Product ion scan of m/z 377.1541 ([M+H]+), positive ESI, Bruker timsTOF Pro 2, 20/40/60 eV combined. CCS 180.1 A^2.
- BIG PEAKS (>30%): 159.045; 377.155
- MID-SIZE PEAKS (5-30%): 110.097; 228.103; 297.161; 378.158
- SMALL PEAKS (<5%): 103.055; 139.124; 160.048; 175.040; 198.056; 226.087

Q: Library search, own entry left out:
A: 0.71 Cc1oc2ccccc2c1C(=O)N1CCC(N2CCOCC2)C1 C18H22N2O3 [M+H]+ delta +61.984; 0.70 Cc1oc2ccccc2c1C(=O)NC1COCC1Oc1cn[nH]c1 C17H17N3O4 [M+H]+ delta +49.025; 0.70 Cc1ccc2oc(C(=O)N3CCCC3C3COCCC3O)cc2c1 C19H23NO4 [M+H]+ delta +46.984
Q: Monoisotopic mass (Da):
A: 376.1457
Q: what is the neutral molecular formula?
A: C19H24N2O4S
Q: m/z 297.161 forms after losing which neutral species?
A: CH4O2S
Q: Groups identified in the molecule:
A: amide; sulfone; tertiary amine; benzene ring; pyrrolidine; furan
Q: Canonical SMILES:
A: CS(=O)(=O)Cc1c(C(=O)N2CCC(N3CCCC3)C2)oc2ccccc12
